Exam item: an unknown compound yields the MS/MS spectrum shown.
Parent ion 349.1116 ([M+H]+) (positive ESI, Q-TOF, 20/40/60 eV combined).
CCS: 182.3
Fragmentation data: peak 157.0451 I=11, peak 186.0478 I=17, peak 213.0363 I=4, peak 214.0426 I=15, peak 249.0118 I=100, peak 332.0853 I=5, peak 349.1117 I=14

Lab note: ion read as [M+H]+, so M = 349.1116 - 1.0073 = 348.1043 Da.
Formula: C18H18ClFN2O2, +0.7 ppm, RDBE 10 (one of 95 candidates at 10 ppm).
What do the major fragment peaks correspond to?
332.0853 C18H16ClFNO2+, loss of ammonia (H3N)
249.0118 C13H7ClFO2+, loss of C5H12N2
213.0363 C13H6FO2+, loss of C5H13ClN2
157.0451 C11H6F+, loss of C7H13ClN2O2
The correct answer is 1-[5-chloro-2-(4-fluorophenoxy)benzoyl]piperidin-4-amine, C18H18ClFN2O2, SMILES NC1CCN(C(=O)c2cc(Cl)ccc2Oc2ccc(F)cc2)CC1.
